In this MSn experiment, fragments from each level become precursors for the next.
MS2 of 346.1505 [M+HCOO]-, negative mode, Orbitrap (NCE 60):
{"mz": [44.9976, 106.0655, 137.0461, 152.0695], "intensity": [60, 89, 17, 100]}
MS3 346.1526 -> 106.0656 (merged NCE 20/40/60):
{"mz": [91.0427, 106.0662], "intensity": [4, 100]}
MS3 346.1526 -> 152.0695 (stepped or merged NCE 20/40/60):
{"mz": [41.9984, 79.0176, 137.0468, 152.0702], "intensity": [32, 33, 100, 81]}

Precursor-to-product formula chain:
C16H20N5O4- -(C9H12N4O4)-> C7H8N-
C16H20N5O4- -(C10H12NO3)-> C6H8N4O-
Question: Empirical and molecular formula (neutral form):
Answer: C15H19N5O2
Question: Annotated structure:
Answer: COc1ncc(NC(=O)Nc2cccc(C)c2)c(N(C)C)n1
